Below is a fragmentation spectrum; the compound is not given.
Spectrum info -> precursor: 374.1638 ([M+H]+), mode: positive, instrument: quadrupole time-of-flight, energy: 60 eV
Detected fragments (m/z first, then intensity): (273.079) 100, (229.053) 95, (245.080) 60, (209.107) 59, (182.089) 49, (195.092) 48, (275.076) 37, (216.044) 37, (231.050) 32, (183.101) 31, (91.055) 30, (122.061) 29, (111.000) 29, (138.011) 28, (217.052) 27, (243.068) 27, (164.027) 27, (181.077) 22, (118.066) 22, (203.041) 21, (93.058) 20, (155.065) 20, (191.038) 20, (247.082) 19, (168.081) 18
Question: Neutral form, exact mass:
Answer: 373.1557
Question: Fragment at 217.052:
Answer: C12H10ClN2+
Question: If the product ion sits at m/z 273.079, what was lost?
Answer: C5H11NO
Question: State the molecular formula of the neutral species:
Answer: C20H24ClN3O2
Question: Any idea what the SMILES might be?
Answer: O=C(NCC1CCOC1)c1nn(-c2ccc(Cl)cc2)c2c1CCCCC2
